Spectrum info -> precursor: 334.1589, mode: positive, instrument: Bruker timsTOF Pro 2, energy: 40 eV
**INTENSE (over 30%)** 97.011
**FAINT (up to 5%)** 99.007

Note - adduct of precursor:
[M+H]+
From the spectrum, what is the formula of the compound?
C17H23N3O2S
What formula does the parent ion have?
C17H24N3O2S+
Annotated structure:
Cc1noc(C)c1CC(=O)N1CCCN(Cc2cccs2)CC1
